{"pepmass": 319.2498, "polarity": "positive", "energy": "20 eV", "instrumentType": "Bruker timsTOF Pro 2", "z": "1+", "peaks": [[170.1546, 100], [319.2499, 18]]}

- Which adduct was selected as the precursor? [M+H]+
- Anyone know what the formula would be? C18H30N4O
- Write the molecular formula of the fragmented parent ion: C18H31N4O+
- Detected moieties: methoxy, tertiary amine
- Structure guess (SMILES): COCCC1CCCCN(Cc2nnc(C3CC3)n2C2CC2)C1
